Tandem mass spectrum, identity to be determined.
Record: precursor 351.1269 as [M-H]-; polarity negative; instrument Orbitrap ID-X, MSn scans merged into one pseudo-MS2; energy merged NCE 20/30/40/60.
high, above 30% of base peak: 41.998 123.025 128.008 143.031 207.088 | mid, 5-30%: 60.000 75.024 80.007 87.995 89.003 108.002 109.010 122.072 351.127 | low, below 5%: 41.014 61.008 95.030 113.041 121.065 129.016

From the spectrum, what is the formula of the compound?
C16H18F2N4O3
Enter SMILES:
COc1ccc(F)c(C(=O)NCC2CCC(c3n[nH]c(C)n3)O2)c1F
So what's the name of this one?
2,6-difluoro-3-methoxy-N-{[(2R,5S)-5-(3-methyl-1H-1,2,4-triazol-5-yl)oxolan-2-yl]methyl}benzamide
